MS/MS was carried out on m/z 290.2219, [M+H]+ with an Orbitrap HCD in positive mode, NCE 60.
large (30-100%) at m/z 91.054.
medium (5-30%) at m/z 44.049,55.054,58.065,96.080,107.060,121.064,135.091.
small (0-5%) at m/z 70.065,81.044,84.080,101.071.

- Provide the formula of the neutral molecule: C17H27N3O
- What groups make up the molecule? amide; secondary amine; tertiary amine; benzene ring; piperidine
- Output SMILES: CCC(NC1CCN(CC(=O)NC)CC1)c1ccccc1
